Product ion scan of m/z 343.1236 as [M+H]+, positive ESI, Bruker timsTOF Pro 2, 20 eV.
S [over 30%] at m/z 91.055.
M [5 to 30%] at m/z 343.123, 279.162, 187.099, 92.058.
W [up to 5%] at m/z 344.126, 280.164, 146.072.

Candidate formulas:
C14H25ClFO4P (+0.1 ppm), C15H12F2N8 (+3.0 ppm), C17H18N4O2S (+3.7 ppm), C17H21F2O3P (-9.7 ppm); 75 CHNOPSFCl formulas within 10 ppm
Which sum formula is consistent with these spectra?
C17H18N4O2S
Loss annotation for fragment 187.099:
C7H8O2S
Are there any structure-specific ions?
91.055 = benzyl/tropylium
Write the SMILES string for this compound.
N#Cc1ccnc(N2CCN(S(=O)(=O)Cc3ccccc3)CC2)c1
